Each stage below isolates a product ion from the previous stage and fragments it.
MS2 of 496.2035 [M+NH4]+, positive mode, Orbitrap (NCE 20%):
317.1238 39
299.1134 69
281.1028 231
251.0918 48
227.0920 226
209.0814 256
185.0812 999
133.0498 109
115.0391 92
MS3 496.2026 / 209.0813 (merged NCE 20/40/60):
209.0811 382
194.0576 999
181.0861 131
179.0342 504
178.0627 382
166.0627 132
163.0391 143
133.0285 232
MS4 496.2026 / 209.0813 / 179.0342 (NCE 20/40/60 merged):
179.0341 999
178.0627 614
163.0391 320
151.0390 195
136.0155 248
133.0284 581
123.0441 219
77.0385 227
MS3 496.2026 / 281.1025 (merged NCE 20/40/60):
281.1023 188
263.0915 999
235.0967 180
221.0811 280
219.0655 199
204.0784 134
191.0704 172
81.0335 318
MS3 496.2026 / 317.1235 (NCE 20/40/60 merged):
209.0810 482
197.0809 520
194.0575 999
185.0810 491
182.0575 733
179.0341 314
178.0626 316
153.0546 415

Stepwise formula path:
C20H34NO13+, minus C9H21NO9 gives C11H13O4+, minus C2H6 gives C9H7O4+
C20H34NO13+, minus C6H17NO7 gives C14H17O6+
C20H34NO13+, minus C6H13NO5 gives C14H21O8+
Question: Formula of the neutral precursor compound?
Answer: C20H30O13
Question: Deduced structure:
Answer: COc1cc(OC2OC(COC3OCC(O)C(O)C3O)C(O)C(O)C2O)cc(OC)c1OC
